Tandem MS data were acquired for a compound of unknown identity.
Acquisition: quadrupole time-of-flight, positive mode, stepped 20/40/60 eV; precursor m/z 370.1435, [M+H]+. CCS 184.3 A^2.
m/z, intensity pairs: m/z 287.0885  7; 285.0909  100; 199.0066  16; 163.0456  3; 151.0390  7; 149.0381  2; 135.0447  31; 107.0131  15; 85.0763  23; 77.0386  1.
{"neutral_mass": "369.1358", "precursor_ion": "C16H24N3O5S+", "fragments": "285.0909 C12H17N2O4S+; 199.0066 C8H7O4S+; 135.0447 C8H7O2+; 107.0131 C6H3O2+; 85.0763 C4H9N2+", "formula": "C16H23N3O5S", "rdbe": "7", "groups": "sulfonamide, urea, benzene ring, piperazine", "smiles": "CCCNC(=O)N1CCN(S(=O)(=O)c2ccc3c(c2)OCCO3)CC1"}
